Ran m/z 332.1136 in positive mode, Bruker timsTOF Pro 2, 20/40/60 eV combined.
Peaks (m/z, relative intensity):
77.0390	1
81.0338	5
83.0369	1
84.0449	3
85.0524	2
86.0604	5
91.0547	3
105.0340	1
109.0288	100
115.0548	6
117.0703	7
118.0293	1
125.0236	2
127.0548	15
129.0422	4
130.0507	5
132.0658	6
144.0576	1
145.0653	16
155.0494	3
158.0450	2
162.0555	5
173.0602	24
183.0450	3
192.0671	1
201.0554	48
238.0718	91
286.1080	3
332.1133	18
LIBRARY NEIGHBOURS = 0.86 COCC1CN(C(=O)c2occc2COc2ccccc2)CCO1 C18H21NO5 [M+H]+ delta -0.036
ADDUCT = [M+H]+
FORMULA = C17H17NO6
FRAGMENTS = 238.0718 C11H12NO5+, 201.0554 C12H9O3+, 109.0288 C6H5O2+
GROUPS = carboxylic acid, amide, benzene ring, morpholine, furan
SMILES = O=C(O)C1CN(C(=O)c2occc2COc2ccccc2)CCO1
NAME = 4-[3-(phenoxymethyl)furan-2-carbonyl]morpholine-2-carboxylic acid
